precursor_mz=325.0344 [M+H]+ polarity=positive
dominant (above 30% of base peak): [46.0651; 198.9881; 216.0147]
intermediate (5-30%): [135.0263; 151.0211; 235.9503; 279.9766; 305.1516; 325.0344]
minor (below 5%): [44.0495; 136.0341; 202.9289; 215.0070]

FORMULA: C10H16N2O4S3
NAME: dorzolamide
SMILES: C1C(NCC)c2cc(S(N)(=O)=O)sc2S(=O)(=O)C1C
INSTRUMENT: Orbitrap ID-X
COLLISION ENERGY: NCE 20
